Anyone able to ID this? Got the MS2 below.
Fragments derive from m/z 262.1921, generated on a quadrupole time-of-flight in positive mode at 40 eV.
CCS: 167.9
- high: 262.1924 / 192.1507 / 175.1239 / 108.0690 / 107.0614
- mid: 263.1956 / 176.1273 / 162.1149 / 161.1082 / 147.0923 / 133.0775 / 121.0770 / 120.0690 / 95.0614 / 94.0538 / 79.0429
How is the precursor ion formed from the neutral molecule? [M+H]+
Anyone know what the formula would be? C15H23N3O
Annotated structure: CCCC(=O)NCC1CCN(c2ccncc2)CC1
